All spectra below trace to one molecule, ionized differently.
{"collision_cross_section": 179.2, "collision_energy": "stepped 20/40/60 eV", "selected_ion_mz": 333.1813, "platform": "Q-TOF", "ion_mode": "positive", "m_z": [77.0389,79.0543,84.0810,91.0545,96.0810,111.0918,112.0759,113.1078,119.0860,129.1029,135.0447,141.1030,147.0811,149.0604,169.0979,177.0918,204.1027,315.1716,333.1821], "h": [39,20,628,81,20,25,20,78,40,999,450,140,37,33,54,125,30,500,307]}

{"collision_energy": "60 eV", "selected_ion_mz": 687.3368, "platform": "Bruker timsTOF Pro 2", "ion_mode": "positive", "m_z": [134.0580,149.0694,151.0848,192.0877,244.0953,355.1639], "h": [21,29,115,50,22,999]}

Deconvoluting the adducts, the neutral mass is 332.1740 from 333.1813 as [M+H]+, 332.1738 from 687.3368 as [2M+Na]+.
FORMULA: C18H24N2O4
FRAGMENTS: from the [2M+Na]+ precursor, 355.1639 C18H24N2NaO4+, 151.0848 C6H12N2NaO+
SMILES: CC1(C)Cc2cccc(OCC(=O)NC3CCCCNC3=O)c2O1
